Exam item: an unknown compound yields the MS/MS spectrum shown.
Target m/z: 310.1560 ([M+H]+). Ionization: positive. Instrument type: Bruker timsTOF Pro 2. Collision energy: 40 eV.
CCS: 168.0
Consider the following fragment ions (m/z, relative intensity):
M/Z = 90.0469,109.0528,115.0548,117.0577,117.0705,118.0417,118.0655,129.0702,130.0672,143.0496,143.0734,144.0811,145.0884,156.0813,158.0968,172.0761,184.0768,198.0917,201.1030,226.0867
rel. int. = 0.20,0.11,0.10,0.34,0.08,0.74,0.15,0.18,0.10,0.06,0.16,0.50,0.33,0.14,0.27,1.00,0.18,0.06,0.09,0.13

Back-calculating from [M+H]+, 310.1560 - 1.0073 yields a neutral mass of 309.1487 Da.
Accurate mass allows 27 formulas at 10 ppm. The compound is C18H19N3O2 (+3.2 ppm, 11 rings plus double bonds).
Explained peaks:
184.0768 C12H10NO+, loss of C6H10N2O
172.0761 C11H10NO+, loss of C7H10N2O
158.0968 C11H12N+, loss of C7H8N2O2
145.0884 C10H11N+, loss of C8H9N2O2
144.0811 C10H10N+, loss of C8H10N2O2
117.0577 C8H7N+, loss of C10H13N2O2
90.0469 C7H6+, loss of C11H14N3O2
Proposed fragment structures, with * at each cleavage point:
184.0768 *c1cccc(COc2ccc(*)nc2)c1
172.0761 *Cc1cccc(C(=O)NCC(*)C)c1
90.0469 *Cc1cccc(*)c1
Solution: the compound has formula C18H19N3O2 and SMILES Cc1ccc(OCc2cccc(C(=O)NCC(C)C#N)c2)cn1.
